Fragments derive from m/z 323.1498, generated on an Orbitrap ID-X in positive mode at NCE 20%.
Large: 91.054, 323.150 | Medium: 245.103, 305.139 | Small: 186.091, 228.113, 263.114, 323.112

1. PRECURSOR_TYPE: [M+H]+
2. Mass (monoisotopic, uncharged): 322.1430
3. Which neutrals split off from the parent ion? H2O (water) to 305.139; C6H6 (benzene) to 245.103
4. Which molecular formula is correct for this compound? C18H18N4O2
5. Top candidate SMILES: O=C1CC(Cn2ccn3nccc3c2=O)CN1Cc1ccccc1
